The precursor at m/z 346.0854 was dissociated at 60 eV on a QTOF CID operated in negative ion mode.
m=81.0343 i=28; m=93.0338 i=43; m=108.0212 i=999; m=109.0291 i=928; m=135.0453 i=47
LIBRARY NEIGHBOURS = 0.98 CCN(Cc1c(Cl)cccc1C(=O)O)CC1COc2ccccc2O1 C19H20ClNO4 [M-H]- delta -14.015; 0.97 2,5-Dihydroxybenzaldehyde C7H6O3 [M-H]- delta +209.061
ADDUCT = [M-H]-
CANDIDATE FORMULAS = C18H18ClNO4 (+0.7 ppm), C22H12F3N (+1.4 ppm), C19H14ClN5 (-3.2 ppm), C11H17N5O6S (+7.8 ppm); 88 CHNOPSFCl formulas within 10 ppm
FORMULA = C18H18ClNO4
FRAGMENTS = 135.0453 C8H7O2-; 109.0291 C6H5O2-; 93.0338 C6H5O-
SMILES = CN(Cc1c(Cl)cccc1C(=O)O)CC1COc2ccccc2O1
